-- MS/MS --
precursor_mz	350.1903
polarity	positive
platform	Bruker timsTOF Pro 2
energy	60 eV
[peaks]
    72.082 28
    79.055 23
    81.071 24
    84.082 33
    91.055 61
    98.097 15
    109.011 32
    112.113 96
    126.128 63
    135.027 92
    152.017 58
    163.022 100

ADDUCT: [M+H]+
NEUTRAL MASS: 349.1824
PRECURSOR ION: C18H28N3O2S+
FRAGMENTS: 163.022 C9H7OS+; 152.017 C7H6NOS+; 135.027 C8H7S+; 126.128 C8H16N+; 112.113 C7H14N+; 109.011 C6H5S+; 91.055 C7H7+; 84.082 C5H10N+
FORMULA: C18H27N3O2S
SMILES: CCN1CCCCC1CNC(=O)c1ccccc1SC(C)C(N)=O
